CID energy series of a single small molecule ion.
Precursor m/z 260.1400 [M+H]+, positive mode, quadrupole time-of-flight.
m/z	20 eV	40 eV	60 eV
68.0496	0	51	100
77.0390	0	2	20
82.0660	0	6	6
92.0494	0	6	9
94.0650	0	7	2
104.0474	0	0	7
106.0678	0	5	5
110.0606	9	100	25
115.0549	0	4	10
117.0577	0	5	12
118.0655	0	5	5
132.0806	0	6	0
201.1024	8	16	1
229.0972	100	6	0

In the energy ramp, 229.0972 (C13H13N2O2+) starts as the base peak and 68.0496 (C4H6N+) ends as it.
Q: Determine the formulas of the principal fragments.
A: 229.0972 C13H13N2O2+; 201.1024 C12H13N2O+; 117.0577 C8H7N+; 110.0606 C6H8NO+; 77.0390 C6H5+; 68.0496 C4H6N+
Q: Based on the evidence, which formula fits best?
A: C14H17N3O2
Q: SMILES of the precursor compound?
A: CNC(=O)c1cccc(NCc2c(C)noc2C)c1
